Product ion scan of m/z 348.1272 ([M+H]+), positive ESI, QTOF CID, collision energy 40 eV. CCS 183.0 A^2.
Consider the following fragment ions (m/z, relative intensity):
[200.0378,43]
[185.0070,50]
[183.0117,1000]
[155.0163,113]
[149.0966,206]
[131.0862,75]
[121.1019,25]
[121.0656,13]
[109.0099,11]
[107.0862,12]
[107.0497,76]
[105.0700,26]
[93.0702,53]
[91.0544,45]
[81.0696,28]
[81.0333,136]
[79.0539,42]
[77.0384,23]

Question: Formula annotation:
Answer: C18H21NO4S
Question: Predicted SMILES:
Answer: CC1CCN(C(=O)c2cccc(S(C)(=O)=O)c2)C(c2ccco2)C1
